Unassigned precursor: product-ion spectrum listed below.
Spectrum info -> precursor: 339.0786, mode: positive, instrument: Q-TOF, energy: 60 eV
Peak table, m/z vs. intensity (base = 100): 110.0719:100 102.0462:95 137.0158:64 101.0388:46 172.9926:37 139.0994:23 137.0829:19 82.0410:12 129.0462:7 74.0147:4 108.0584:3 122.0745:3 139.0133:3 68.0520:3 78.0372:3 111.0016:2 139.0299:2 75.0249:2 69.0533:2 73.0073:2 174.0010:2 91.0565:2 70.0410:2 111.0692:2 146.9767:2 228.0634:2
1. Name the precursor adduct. [M+H]+
2. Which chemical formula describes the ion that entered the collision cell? C15H17Cl2N4O+
3. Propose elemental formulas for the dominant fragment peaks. 137.0158 C8H6Cl+; 110.0719 C5H8N3+; 102.0462 C8H6+
4. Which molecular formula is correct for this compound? C15H16Cl2N4O
5. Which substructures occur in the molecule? amide, benzene ring, pyrrolidine, aryl chloride
6. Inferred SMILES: CC(C(=O)N1CCC(c2nnc[nH]2)C1)c1ccc(Cl)c(Cl)c1
